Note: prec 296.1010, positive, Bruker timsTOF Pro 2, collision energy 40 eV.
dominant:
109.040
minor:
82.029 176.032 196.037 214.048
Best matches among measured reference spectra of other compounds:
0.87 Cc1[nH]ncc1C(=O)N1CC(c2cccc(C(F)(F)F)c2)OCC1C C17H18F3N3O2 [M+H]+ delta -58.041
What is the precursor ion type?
[M+H]+
Formula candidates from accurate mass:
C14H12F3N3O (+1.6 ppm), C8H14FN5O6 (+3.1 ppm), C10H14N7O2P (-3.2 ppm), C14H15F2N3S (-5.9 ppm), C9H15F2N5O2S (+7.7 ppm); 38 CHNOPSFCl formulas within 10 ppm
Elemental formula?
C14H12F3N3O
Fragment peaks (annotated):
196.037 C10H5F3N+; 109.040 C5H5N2O+
Tentative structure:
Cn1cc(C(=O)N2CCc3c2cccc3C(F)(F)F)cn1
